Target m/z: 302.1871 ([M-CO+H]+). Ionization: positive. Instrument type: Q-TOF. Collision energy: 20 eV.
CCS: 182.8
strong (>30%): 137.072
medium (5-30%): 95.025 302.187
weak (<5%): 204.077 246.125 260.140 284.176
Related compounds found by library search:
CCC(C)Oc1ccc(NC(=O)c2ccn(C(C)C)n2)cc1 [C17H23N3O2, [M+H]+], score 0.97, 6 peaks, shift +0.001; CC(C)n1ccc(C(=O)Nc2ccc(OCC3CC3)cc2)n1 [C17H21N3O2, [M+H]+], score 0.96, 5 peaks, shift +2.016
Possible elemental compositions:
C18H23N3O3 (+2.4 ppm), C15H27ClF3NO (+4.3 ppm), C13H23F4N3O2 (+6.4 ppm), C15H24F5NO (-9.3 ppm); 36 CHNOPSFCl formulas within 10 ppm
What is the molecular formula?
C18H23N3O3
Top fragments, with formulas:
260.140 C14H18N3O2+; 137.072 C7H9N2O+
Count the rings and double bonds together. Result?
9
Which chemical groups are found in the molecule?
amide, benzene ring, pyrrolidine, pyrazole
Compound:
1-(3-phenoxypyrrolidin-1-yl)-2-[(1,3,5-trimethyl-1H-pyrazol-4-yl)oxy]ethan-1-one
Structure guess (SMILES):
Cc1nn(C)c(C)c1OCC(=O)N1CCC(Oc2ccccc2)C1
